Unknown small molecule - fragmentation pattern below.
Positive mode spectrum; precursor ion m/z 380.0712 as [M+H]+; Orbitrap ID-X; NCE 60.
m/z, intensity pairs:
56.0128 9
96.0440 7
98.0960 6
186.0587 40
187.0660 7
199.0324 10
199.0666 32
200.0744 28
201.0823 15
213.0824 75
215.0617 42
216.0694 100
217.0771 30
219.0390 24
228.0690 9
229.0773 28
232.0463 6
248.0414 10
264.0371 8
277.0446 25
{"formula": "C16H14FN3O5S", "smiles": "COC(=O)CN1C(=O)N(c2ccc(C)c(F)c2)c2ncccc2S1(=O)=O"}
